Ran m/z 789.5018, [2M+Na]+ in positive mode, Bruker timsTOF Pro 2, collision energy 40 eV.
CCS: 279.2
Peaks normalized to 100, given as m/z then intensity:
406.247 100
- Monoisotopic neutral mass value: 383.2573
- Which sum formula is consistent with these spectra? C23H33N3O2
- Top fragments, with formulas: 406.247 C23H33N3NaO2+
